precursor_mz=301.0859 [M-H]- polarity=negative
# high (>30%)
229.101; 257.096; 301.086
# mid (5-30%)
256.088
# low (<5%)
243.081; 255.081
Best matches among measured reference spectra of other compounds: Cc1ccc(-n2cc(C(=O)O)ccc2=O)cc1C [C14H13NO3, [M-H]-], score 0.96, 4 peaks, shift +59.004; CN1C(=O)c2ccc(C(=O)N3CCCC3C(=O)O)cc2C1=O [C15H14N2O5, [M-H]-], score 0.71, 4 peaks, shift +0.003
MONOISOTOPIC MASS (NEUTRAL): 302.0943
From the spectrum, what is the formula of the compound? C20H14O3
Major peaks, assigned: 257.096 C19H13O-, 256.088 C19H12O-, 255.081 C19H11O-, 229.101 C18H13-
Structure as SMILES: O=C(O)c1ccccc1C(=O)c1ccc2c3c(cccc13)CC2
Instrument: Orbitrap ID-X
Which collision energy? NCE 20
